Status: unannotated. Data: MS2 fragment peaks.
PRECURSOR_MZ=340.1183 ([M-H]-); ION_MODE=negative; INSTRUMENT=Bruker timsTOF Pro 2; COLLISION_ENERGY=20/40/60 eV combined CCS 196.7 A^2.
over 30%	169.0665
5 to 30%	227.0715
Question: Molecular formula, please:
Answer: C19H19NO5
Question: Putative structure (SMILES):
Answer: O=C(O)C1COCCN1C(=O)COc1ccccc1-c1ccccc1
Question: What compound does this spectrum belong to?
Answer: 4-(2-{[1,1'-biphenyl]-2-yloxy}acetyl)morpholine-3-carboxylic acid
